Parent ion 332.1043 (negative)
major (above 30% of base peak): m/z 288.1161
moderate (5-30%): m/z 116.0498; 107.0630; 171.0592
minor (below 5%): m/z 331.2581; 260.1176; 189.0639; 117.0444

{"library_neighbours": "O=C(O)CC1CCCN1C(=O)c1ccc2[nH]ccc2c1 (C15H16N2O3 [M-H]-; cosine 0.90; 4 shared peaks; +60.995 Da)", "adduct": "[M-H]-", "candidate_formulas": "C19H15N3O3 (+0.7 ppm), C9H13F2N9O3 (+1.9 ppm), C12H26ClFNO2PS (+6.4 ppm), C11H20ClN7OS (-6.8 ppm); 69 CHNOPSFCl formulas within 10 ppm", "formula": "C19H15N3O3", "fragments": "288.1161 C18H14N3O-, 171.0592 C10H7N2O-, 116.0498 C8H6N-", "rdbe": "14", "groups": "ester; benzene ring; pyridine; indole; pyrimidine", "smiles": "Cc1cccn2c(=O)cc(COC(=O)c3cc4ccccc4[nH]3)nc12", "instrument": "Bruker timsTOF Pro 2", "collision_energy": "stepped 20/40/60 eV", "ccs": "187.2"}
